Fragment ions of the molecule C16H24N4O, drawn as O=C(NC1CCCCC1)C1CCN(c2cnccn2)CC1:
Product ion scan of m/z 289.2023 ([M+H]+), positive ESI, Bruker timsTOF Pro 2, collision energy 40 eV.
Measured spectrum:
Dominant [over 30%] | 108.0564 162.1034 190.0980
Intermediate [5 to 30%] | 81.0450 82.0653 134.0724 172.0877
Minor [up to 5%] | 79.0293 83.0860 96.0560 112.0761 145.0766 146.0721 160.0876 189.1137 289.2022
